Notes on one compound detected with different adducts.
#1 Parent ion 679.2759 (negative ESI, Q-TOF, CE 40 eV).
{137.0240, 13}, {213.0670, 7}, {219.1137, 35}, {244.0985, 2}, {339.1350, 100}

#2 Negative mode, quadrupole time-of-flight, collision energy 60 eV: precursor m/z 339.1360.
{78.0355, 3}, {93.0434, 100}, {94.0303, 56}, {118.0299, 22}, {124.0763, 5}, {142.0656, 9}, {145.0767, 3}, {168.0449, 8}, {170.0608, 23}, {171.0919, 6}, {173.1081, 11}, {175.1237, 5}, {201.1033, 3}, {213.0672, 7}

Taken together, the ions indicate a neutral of 340.1416 from 679.2759 as [2M-H]-; 340.1433 from 339.1360 as [M-H]-.
Formula	C19H20N2O4
Fragments	from the [M-H]- precursor, 170.0608 C11H8NO-, 168.0449 C11H6NO-, 142.0656 C10H8N-, 118.0299 C7H4NO-, 94.0303 C5H4NO-
Smiles	O=C(NC1CCC(C(=O)O)CC1)c1ccccc1Oc1cccnc1
